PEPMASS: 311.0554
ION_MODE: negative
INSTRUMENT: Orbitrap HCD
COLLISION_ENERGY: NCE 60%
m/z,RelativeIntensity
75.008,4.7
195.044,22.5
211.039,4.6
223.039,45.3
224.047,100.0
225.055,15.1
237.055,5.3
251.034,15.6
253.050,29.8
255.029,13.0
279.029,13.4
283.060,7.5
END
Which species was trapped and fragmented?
[M-H]-
Major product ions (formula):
253.050 C15H9O4-; 224.047 C14H8O3-; 223.039 C14H7O3-
State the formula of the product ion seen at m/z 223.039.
C14H7O3-
Formula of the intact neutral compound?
C17H12O6
Q: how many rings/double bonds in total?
12
Which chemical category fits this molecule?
Anthracenecarboxylic acids and derivatives
Classification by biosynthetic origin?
Polyketides; Polycyclic aromatic polyketides
What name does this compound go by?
aloesaponarin I
Connectivity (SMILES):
COC(=O)c1c(O)cc2c(c1C)C(=O)c1c(O)cccc1C2=O
